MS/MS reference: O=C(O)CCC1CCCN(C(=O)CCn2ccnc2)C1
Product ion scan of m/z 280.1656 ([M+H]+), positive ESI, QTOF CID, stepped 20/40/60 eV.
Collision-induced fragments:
79.055:3 81.071:5 95.086:11 96.082:10 123.081:5 138.092:12 140.108:8 166.087:5 184.134:3 212.129:100 280.166:100
CCS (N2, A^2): 158.0
